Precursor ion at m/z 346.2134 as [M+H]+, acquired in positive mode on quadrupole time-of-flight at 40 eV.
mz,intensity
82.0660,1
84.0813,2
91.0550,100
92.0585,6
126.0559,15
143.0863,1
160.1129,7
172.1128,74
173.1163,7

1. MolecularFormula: C19H27N3O3
2. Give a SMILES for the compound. CNC(=O)C1(C(=O)N(C)CC2(O)CCN(Cc3ccccc3)C2)CC1
